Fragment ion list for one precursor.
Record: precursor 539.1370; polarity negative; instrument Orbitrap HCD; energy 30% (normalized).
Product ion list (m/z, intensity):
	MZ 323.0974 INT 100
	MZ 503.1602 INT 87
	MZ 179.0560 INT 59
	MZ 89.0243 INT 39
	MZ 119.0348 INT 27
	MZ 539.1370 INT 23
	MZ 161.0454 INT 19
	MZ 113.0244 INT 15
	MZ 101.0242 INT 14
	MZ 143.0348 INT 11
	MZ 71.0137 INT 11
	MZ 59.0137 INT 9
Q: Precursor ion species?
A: [M+Cl]-
Q: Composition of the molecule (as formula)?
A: C18H32O16
Q: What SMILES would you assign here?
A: C1(CO)OC(OC2(CO)OC(CO)C(O)C2OC2OC(CO)C(O)C(O)C2O)C(O)C(O)C1O
Q: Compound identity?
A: Melezitose
